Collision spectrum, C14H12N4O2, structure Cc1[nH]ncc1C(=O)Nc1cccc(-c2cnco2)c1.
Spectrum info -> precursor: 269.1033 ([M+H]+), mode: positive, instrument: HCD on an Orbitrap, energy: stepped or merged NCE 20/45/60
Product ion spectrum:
{"ions": {"53.0384": 3,"68.0128": [3, "C3H2NO+"],"82.0285": 3,"83.0601": [9, "C4H7N2+"],"89.0383": 5,"93.0571": [3, "C6H7N+"],"94.0649": [5, "C6H8N+"],"106.0649": 14,"109.0395": [100, "C5H5N2O+"],"116.0493": [3, "C8H6N+"],"118.0649": [3, "C8H8N+"],"132.0443": 4,"133.0759": [7, "C8H9N2+"],"161.0709": [15, "C9H9N2O+"],"211.0504": 3,"269.1033": [87, "C14H13N4O2+"]}}
